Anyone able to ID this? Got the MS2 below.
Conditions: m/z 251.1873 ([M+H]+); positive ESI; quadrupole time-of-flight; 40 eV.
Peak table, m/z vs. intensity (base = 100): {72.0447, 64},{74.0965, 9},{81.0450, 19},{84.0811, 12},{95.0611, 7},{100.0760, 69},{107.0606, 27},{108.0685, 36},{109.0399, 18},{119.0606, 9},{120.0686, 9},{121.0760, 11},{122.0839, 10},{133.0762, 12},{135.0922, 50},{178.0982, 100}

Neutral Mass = 250.1794
Precursor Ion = C13H23N4O+
Fragments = 178.0982 C9H12N3O+, 100.0760 C5H10NO+, 72.0447 C3H6NO+
Neutral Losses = C4H11N (diethylamine) to 178.0982
Diagnostic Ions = 84.0811 = tetrahydropyridinium (piperidine type)
Formula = C13H22N4O
Rdbe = 5
Groups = urea, piperidine, imidazole
Smiles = CCN(CC)C(=O)N1CCCCC1c1ncc[nH]1
